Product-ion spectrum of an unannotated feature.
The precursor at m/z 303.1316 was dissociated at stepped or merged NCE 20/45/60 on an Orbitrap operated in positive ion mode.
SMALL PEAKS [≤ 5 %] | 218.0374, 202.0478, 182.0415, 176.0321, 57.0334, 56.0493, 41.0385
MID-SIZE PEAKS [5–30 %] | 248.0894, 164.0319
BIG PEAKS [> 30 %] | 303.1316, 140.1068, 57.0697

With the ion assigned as [M+H]+, the free molecule has mass 303.1316 - 1.0073 = 302.1243.
Mass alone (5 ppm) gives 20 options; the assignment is C14H17F3N2O2, error +0.4 ppm, RDBE 6.
My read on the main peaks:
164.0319 C6H5F3NO+, loss of C8H13NO
140.1068 C8H14NO+, loss of C6H4F3NO
57.0697 C4H9+, loss of C10H9F3N2O2; butyl cation
56.0493 C3H6N+, loss of C11H12F3NO2
Pieces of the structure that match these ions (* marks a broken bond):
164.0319 *Oc1ccnc(C(F)(F)F)c1
140.1068 *C1CN(C(=O)C(C)(C)C)C1
57.0697 *C(C)(C)C
56.0493 *C1CN(*)C1
All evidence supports C14H17F3N2O2 with the connectivity CC(C)(C)C(=O)N1CC(Oc2ccnc(C(F)(F)F)c2)C1.
